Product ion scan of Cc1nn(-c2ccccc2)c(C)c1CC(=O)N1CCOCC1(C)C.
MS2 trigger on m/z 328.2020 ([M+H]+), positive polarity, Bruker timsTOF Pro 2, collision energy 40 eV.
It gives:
130.0655	3
144.0814	6
185.1081	100	C12H13N2+
213.1027	11	C13H13N2O+
239.1543	2
256.1451	6	C15H18N3O+
272.1394	4	C15H18N3O2+
328.2024	21	C19H26N3O2+
CCS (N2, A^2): 185.8
